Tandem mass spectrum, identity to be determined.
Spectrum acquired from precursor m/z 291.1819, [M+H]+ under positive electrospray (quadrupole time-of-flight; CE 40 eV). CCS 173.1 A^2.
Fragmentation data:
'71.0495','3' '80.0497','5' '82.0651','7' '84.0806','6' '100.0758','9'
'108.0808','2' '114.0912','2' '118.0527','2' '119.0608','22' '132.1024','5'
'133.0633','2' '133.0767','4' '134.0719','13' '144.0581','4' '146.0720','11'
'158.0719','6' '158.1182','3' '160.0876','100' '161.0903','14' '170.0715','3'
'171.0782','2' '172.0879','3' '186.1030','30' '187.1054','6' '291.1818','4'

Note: [M+H]+ assumed; M = 291.1819 - 1.0073 = 290.1746 Da.
My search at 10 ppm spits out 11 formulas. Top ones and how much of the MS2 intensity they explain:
C15H22N4O2 +1.2 ppm, 89%
C12H23FN4O3 -2.7 ppm, 19%
C8H19FN10O +6.5 ppm, 75%
The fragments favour C15H22N4O2 (+1.2 ppm; RDBE 7).
Interpreting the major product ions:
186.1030 C11H12N3+, loss of C4H11NO2
160.0876 C9H10N3+, loss of C6H13NO2
158.0719 C9H8N3+, loss of C6H15NO2
146.0720 C8H8N3+, loss of C7H15NO2
134.0719 C7H8N3+, loss of C8H15NO2
119.0608 C7H7N2+, loss of C8H16N2O2
100.0758 C5H10NO+, loss of C10H13N3O
84.0806 C5H10N+, loss of C10H13N3O2
82.0651 C5H8N+, loss of C10H15N3O2
The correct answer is (2R)-1-[4-(1H-1,3-benzodiazol-2-yl)piperazin-1-yl]-3-methoxypropan-2-ol, C15H22N4O2, SMILES COCC(O)CN1CCN(c2nc3ccccc3[nH]2)CC1.
